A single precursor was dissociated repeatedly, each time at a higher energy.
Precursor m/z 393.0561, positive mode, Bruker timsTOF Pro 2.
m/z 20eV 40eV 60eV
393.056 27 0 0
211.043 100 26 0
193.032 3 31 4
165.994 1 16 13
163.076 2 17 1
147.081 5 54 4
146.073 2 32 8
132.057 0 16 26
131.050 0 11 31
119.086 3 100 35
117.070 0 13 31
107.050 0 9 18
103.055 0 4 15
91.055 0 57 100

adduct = [M+H]+
fragments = 211.043 C10H11O3S+; 147.081 C10H11O+; 146.073 C10H10O+; 132.057 C9H8O+; 131.050 C9H7O+; 117.070 C9H9+
formula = C15H15F3N2O3S2
smiles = CC1(C)Cc2cccc(S(=O)(=O)NCc3nc(C(F)(F)F)cs3)c2O1
name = 2,2-dimethyl-N-{[4-(trifluoromethyl)-1,3-thiazol-2-yl]methyl}-2,3-dihydro-1-benzofuran-7-sulfonamide
